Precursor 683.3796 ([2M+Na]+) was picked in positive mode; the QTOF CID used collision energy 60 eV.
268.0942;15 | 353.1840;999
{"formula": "C19H26N2O3", "smiles": "O=C(COC1CCCC1)Nc1ccccc1C(=O)NC1CCCC1"}
